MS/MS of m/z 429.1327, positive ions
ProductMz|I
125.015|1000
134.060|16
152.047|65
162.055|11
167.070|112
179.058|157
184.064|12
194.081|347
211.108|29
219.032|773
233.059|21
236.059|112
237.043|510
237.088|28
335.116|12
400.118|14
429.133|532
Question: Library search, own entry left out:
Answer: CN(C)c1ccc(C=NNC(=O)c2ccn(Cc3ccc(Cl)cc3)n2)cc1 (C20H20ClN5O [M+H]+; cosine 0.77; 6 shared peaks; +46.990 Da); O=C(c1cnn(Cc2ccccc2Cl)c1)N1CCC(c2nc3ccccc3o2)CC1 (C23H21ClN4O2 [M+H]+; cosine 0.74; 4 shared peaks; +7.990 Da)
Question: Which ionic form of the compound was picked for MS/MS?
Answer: [M+H]+
Question: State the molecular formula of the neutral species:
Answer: C21H21ClN4O4
Question: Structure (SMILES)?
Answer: COc1ccc(C=NNC(=O)c2ccn(Cc3ccc(Cl)cc3)n2)c(OC)c1OC
Question: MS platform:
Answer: Orbitrap ID-X
Question: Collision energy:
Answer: NCE 30
